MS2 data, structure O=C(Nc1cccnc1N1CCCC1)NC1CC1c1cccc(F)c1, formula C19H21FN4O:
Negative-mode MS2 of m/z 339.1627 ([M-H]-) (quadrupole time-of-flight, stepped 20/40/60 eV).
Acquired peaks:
162.1036:100[C9H12N3-] 150.0723:10[C9H9FN-] 176.0510:8 118.0404:4[C6H4N3-] 148.0565:4[C9H7FN-] 339.1631:3[C19H20FN4O-] 95.0308:3[C6H4F-]
